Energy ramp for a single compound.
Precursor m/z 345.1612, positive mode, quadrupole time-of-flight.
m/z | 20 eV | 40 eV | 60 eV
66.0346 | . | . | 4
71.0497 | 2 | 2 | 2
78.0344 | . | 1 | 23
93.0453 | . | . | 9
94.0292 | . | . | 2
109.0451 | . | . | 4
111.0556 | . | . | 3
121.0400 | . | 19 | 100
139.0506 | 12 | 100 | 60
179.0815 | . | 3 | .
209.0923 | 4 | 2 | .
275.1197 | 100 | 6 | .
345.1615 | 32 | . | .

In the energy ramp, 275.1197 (C18H15N2O+) starts as the base peak and 121.0400 (C6H5N2O+) ends as it.
{"adduct": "[M+H-2H2O]+", "formula": "C22H24N2O4", "smiles": "Cc1ccccc1C(CC(=O)O)NC(=O)CCN1C(=O)CCc2ccccc21"}
